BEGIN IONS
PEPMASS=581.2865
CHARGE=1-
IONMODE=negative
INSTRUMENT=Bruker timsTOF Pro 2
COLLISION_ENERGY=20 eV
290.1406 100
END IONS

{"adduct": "[2M-H]-", "neutral_mass": "291.1471", "formula": "C16H21NO4"}
